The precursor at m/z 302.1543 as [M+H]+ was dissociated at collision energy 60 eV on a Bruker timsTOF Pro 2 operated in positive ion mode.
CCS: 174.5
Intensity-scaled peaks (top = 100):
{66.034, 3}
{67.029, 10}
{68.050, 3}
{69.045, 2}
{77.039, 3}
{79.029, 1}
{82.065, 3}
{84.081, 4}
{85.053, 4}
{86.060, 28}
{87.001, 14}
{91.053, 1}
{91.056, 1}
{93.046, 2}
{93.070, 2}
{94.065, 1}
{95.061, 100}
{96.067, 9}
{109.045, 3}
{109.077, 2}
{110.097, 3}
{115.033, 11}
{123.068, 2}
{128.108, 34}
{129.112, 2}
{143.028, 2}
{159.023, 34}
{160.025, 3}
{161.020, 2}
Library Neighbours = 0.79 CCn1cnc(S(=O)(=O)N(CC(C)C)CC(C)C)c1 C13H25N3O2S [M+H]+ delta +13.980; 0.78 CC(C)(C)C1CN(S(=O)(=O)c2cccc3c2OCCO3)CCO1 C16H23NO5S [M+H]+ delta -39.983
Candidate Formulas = C18H20FNO2 (-2.6 ppm), C13H23N3O3S (+3.4 ppm), C9H23N3O8 (-5.0 ppm), C10H21F2N3O5 (+7.0 ppm); 27 CHNOPSFCl formulas within 10 ppm
Formula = C13H23N3O3S
Smiles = CCn1cnc(S(=O)(=O)N2CCOC(C(C)(C)C)C2)c1
Name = 2-tert-butyl-4-[(1-ethyl-1H-imidazol-4-yl)sulfonyl]morpholine
